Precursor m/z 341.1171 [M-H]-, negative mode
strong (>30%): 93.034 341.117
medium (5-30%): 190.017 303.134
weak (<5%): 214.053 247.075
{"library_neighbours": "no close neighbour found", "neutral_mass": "342.1249", "formula": "C15H22N2O5S", "fragments": "247.075 C9H15N2O4S-; 190.017 C6H8NO4S-; 93.034 C6H5O-", "smiles": "CN(CCOc1ccccc1)S(=O)(=O)N1CCC(C(=O)O)CC1", "instrument": "Orbitrap ID-X", "collision_energy": "20% (normalized)"}
